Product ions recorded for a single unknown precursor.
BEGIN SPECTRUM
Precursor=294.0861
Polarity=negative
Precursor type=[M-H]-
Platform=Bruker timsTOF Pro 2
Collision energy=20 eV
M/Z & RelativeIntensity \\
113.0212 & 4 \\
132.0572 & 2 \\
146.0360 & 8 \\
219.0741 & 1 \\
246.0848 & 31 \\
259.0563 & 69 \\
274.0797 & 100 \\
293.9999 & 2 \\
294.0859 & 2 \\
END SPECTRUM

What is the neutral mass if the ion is [M-H]-? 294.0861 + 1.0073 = 295.0934 Da.
35 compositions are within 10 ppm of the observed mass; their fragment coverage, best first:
C14H12F3N3O +0.4 ppm, 100%
C9H10FN9O2 -2.6 ppm, 100%
C7H9F4N9 +5.7 ppm, 100%
Coverage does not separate C14H12F3N3O from C7H9F4N9; the formula is C14H12F3N3O (+0.4 ppm, RDBE 9).
Key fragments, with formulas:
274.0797 C14H10F2N3O-, loss of hydrogen fluoride (FH)
259.0563 C13H7F2N3O-, loss of CH4F
246.0848 C13H10F2N3-, loss of CHFO
146.0360 C7H4N3O-, loss of C7H7F3
113.0212 C6H3F2-, loss of C8H8FN3O
ID: CN(CC(=O)Nc1cc(F)cc(F)c1)c1ncccc1F  FORMULA: C14H12F3N3O
